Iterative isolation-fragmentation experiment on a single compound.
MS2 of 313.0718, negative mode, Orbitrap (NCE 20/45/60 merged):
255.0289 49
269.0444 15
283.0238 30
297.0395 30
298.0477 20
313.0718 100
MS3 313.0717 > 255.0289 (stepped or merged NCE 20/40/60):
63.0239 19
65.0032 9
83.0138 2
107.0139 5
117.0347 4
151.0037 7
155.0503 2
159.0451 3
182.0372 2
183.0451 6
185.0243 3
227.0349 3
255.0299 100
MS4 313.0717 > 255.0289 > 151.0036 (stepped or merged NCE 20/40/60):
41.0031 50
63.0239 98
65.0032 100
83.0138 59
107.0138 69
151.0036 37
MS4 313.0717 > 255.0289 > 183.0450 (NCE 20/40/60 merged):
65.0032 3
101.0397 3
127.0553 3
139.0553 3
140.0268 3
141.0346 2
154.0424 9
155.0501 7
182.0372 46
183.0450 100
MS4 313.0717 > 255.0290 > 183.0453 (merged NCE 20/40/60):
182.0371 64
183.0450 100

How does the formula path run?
C17H13O6- -(C3H6O)-> C14H7O5-
- Selected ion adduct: [M-H]-
- Which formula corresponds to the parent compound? C17H14O6
- Output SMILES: COc1cc(O)c2c(=O)cc(-c3ccc(O)c(OC)c3)oc2c1
- Record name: Velutin
- Isolated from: Lethedon tannensis, Artemisia gmelinii, Vernonanthura nudiflora and 11 more
